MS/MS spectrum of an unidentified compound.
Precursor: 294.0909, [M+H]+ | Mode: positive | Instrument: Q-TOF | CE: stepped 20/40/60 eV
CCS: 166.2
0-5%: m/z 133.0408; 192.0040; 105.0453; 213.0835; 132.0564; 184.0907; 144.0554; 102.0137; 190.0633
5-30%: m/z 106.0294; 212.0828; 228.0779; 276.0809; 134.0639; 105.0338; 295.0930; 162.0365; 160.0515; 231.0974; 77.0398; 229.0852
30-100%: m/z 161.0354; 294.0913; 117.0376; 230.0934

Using [M+H]+, the arithmetic 294.0909 - 1.0073 gives 293.0836 Da for M.
Searched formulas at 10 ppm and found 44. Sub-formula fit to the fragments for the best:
C13H15N3O3S +0.7 ppm, 94%
C9H19F3NO2PS +3.4 ppm, 79%
C8H16ClN7OS +3.6 ppm, 82%
C11H14F3N3OS +9.1 ppm, 87%
Going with C13H15N3O3S here - most fragments fit it, +0.7 ppm off, RDBE 8.
Subformula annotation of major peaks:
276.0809 C13H14N3O2S+, loss of water (H2O)
230.0934 C12H12N3O2+, loss of CH4OS
228.0779 C12H10N3O2+, loss of CH6OS
212.0828 C12H10N3O+, loss of CH6O2S
161.0354 C8H5N2O2+, loss of C5H11NOS
134.0639 C5H12NOS+, loss of C8H4N2O2
117.0376 C5H9OS+, loss of C8H7N3O2
Confirmed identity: 5-(furan-2-yl)-N-[(1-methanesulfinylcyclopropyl)methyl]-1H-pyrazole-3-carboxamide, C13H15N3O3S, CS(=O)C1(CNC(=O)c2cc(-c3ccco3)[nH]n2)CC1
